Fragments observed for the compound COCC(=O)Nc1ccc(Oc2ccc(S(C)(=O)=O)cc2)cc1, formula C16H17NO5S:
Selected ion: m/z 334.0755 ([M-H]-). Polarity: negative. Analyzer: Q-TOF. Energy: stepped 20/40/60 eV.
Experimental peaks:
78.035=4 <C5H4N->; 106.031=5 <C6H4NO->; 134.025=53 <C7H4NO2->; 171.013=3 <C7H7O3S->; 179.060=8 <C9H9NO3->;
210.056=4 <C13H8NO2->; 255.091=25 <C15H13NO3->; 334.076=100 <C16H16NO5S->
